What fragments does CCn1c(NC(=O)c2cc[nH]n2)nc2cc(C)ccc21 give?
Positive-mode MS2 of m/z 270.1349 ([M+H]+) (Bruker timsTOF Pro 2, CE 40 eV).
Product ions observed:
strong (>30%): 95.0245 174.0671 176.1189 202.0983
medium (5-30%): 146.0719 147.0799 148.0875 184.0873
